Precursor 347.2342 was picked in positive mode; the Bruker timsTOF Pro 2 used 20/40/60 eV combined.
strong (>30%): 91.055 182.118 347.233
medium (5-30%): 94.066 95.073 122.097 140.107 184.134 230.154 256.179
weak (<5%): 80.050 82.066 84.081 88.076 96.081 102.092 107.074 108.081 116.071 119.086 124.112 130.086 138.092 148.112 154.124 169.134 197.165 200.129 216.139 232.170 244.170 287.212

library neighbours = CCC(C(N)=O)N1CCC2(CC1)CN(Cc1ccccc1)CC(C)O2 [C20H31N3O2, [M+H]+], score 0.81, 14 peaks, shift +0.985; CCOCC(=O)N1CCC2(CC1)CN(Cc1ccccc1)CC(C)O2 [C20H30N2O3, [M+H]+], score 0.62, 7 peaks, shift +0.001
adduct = [M+H]+
candidate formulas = C13H30N8OS (+1.7 ppm), C20H30N2O3 (+3.7 ppm), C10H28F2N8O3 (+4.9 ppm), C20H33ClF2 (+8.8 ppm); 19 CHNOPSFCl formulas within 10 ppm
formula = C20H30N2O3
precursor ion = C20H31N2O3+
fragments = 256.179 C13H24N2O3+, 230.154 C15H20NO+, 182.118 C10H16NO2+, 122.097 C8H12N+, 91.055 C7H7+
diagnostic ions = 91.055 = benzyl/tropylium
rdbe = 7
groups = ester; methoxy; tertiary amine; benzene ring; piperidine; morpholine
smiles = COC(=O)C(C)N1CCC2(CC1)CN(Cc1ccccc1)CC(C)O2
name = methyl 2-{4-benzyl-2-methyl-1-oxa-4,9-diazaspiro[5.5]undecan-9-yl}propanoate
